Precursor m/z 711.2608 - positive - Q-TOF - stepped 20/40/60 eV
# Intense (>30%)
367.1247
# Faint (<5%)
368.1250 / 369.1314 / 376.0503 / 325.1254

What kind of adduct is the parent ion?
[2M+Na]+
Calculate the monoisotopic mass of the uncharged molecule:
344.1348
What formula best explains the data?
C16H19F3N2O3
Elemental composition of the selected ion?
C32H38F6N4NaO6+
